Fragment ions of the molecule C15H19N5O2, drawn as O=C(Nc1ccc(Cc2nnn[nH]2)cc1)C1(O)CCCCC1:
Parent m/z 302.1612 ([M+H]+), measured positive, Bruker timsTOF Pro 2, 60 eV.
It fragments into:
77.0388 = 25 = C6H5+
78.0344 = 3
79.0543 = 17 = C6H7+
81.0700 = 25 = C6H9+
89.0391 = 5 = C7H5+
90.0469 = 5 = C7H6+
91.0546 = 6 = C7H7+
102.0476 = 2
104.0502 = 8 = C7H6N+
106.0658 = 100 = C7H8N+
109.0652 = 2 = C7H9O+
116.0502 = 4 = C8H6N+
117.0579 = 8 = C8H7N+
130.0535 = 4
132.0450 = 31 = C8H6NO+
186.1281 = 3 = C13H16N+
